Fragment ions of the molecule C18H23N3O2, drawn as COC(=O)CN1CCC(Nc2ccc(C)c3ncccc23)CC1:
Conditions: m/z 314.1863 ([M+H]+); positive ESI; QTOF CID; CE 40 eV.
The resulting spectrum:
```
[94.0661,24]
[96.0817,20]
[100.0766,72]
[102.0562,12]
[102.0922,10]
[116.0717,5]
[128.0716,100]
[130.0871,20]
[154.0872,56]
[156.1027,16]
[158.0848,17]
[159.0915,12]
[183.0928,8]
[185.1079,17]
[197.1083,6]
[199.1237,18]
[213.1390,6]
```
